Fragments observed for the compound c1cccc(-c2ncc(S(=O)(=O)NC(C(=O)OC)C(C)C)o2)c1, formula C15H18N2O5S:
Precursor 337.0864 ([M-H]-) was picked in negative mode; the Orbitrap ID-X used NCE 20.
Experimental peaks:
tall (>30%):
337.0865
medium (5-30%):
277.0647, 208.0067, 144.0452
short (<5%):
273.1242
